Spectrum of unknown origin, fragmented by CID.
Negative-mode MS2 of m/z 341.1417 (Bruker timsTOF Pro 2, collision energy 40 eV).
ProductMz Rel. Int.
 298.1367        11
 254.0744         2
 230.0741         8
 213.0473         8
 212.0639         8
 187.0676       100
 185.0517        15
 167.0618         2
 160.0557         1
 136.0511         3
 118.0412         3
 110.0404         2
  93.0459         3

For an [M-H]- ion, the uncharged species has mass 341.1417 + 1.0073 = 342.1490 Da.
formula_candidates=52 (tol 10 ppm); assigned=C18H19FN4O2; error=-0.7 ppm; rdbe=11
Fragment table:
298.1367 C17H17FN3O-, loss of isocyanic acid (CHNO)
230.0741 C12H9FN3O-, loss of C6H9NO
213.0473 C12H6FN2O-, loss of C6H12N2O
212.0639 C12H7FN3-, loss of C6H11NO2
187.0676 C11H8FN2-, loss of C7H10N2O2
185.0517 C11H6FN2-, loss of C7H12N2O2
Structural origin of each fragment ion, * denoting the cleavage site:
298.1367 *C1CCN(C(=O)c2cccnc2Nc2cccc(F)c2)CC1
230.0741 *N(*)C(=O)c1cccnc1Nc1cccc(F)c1
213.0473 *C(=O)c1cccnc1Nc1cccc(F)c1
187.0676 *c1cccnc1Nc1cccc(F)c1
Final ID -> NC(=O)C1CCN(C(=O)c2cccnc2Nc2cccc(F)c2)CC1 | C18H19FN4O2
